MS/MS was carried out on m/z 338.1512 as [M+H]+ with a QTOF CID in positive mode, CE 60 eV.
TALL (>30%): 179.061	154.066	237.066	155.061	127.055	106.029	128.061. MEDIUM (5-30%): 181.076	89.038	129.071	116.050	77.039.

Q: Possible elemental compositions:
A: C11H21ClFN7O2 (+3.0 ppm), C11H24ClN7OS (-3.7 ppm), C19H19N3O3 (+3.8 ppm); 47 CHNOPSFCl formulas within 10 ppm
Q: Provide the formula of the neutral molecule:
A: C19H19N3O3
Q: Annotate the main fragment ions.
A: 237.066 C14H9N2O2+; 179.061 C12H7N2+; 155.061 C10H7N2+
Q: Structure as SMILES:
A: O=C(c1cc(-c2ccco2)nn1-c1ccccc1)N1CCCOCC1
Q: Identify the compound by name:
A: 4-[3-(furan-2-yl)-1-phenyl-1H-pyrazole-5-carbonyl]-1,4-oxazepane
